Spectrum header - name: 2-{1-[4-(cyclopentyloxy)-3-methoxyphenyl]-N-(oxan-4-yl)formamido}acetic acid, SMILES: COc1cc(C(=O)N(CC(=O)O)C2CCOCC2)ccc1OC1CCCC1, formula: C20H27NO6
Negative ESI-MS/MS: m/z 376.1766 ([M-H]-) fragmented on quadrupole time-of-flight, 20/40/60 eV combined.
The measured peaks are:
ms2 = [(107.0143, 12), (122.0376, 15), (163.0283, 23), (178.0518, 39), (191.1085, 17), (248.0938, 18), (376.1772, 100)]
